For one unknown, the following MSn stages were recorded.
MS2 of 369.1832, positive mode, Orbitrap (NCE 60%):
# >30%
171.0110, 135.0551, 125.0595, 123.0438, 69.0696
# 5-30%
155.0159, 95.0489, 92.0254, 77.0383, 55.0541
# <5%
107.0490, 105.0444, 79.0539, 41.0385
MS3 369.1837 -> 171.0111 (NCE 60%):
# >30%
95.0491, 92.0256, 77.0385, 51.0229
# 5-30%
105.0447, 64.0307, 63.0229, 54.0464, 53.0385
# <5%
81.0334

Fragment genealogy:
C18H29N2O4S+ -(C11H22N2O)-> C7H7O3S+
Adduct: [M+H]+
Formula: C18H28N2O4S
Smiles: C(CC(=O)NC1CCCCCCC1)NS(=O)(=O)c1ccc(OC)cc1
